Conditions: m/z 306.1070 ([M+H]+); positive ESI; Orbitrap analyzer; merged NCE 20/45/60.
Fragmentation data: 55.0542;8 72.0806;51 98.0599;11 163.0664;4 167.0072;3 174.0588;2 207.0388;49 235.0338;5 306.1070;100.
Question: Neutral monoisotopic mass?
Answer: 305.0998
Question: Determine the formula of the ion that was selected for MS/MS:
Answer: C15H17FN3OS+
Question: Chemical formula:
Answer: C15H16FN3OS
Question: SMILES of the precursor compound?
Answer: O=C(Cc1csc(Nc2ccc(F)cc2)n1)N1CCCC1
